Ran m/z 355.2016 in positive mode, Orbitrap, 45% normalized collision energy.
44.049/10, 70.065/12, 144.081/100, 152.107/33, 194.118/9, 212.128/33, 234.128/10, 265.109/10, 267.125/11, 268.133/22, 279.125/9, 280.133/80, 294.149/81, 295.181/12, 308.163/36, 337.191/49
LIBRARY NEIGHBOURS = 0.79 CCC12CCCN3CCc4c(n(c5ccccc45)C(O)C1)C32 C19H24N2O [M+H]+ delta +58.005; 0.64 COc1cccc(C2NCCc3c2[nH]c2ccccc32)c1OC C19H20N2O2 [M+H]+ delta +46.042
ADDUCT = [M+H]+
NEUTRAL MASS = 354.1943
CANDIDATE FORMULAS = C21H26N2O3 (-0.1 ppm), C17H30F3O2P (+2.2 ppm), C15H32Cl2N4O (-2.8 ppm), C19H31O4P (-4.7 ppm); 21 CHNOPSFCl formulas within 5 ppm
FORMULA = C21H26N2O3
FRAGMENTS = 294.149 C19H20NO2+; 280.133 C18H18NO2+; 144.081 C10H10N+
NP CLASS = Alkaloids; Tryptophan alkaloids
SMILES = CCC12CCCN3CCc4c(n(c5ccccc45)C(O)(C(=O)OC)C1)C32
NAME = vincamine
REPORTED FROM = Vinca minor, Vinca major and 6 more
